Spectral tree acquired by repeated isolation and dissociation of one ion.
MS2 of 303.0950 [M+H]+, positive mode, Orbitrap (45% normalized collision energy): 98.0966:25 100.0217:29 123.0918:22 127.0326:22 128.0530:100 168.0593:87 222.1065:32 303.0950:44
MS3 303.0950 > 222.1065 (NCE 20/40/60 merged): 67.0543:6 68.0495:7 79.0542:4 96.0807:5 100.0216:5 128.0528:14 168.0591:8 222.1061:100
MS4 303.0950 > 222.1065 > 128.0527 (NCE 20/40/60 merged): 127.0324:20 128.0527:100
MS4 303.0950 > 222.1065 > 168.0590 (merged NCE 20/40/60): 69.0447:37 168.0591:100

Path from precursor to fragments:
C11H19N4O2S2+ -(H3NO2S)-> C11H16N3S+ -(C5H6N2)-> C6H10NS+
C11H19N4O2S2+ -(H3NO2S)-> C11H16N3S+ -(C4H6)-> C7H10N3S+
Formula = C11H18N4O2S2
Smiles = NS(=O)(=O)CC1CCCN(c2nc(C3CC3)ns2)C1
